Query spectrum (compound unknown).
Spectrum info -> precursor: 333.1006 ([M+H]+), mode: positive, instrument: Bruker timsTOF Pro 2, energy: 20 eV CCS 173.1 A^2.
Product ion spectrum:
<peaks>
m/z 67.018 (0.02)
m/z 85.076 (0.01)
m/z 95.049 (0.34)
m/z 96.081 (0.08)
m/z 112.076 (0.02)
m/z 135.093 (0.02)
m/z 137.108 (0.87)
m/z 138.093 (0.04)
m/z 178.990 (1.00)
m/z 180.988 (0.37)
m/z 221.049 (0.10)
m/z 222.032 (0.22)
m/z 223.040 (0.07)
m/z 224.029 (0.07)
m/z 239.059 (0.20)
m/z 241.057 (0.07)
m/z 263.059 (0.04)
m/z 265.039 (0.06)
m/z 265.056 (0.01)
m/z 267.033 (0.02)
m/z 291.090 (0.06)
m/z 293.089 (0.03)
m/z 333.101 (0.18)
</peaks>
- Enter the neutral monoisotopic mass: 332.0928
- Which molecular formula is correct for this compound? C17H17ClN2O3
- What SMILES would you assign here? O=C1CC2(CCC2)N(C(=O)c2ccc(Cl)c3occc23)CCN1
- Known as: 5-(7-chloro-1-benzofuran-4-carbonyl)-5,8-diazaspiro[3.6]decan-9-one
